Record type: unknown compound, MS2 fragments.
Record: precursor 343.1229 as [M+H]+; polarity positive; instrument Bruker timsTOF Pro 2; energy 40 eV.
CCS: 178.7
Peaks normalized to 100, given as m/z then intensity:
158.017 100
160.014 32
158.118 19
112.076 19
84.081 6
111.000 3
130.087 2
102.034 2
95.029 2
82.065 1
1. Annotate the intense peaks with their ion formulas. 158.118 C8H16NO2+, 158.017 C7H6ClFN+, 112.076 C6H10NO+, 111.000 C6H4Cl+, 84.081 C5H10N+
2. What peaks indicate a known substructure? 84.081 = tetrahydropyridinium (piperidine type)
3. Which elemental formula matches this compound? C16H20ClFN2O3
4. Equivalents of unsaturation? 7
5. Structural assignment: CCOC(=O)C1CCN(C(=O)CNc2c(F)cccc2Cl)CC1
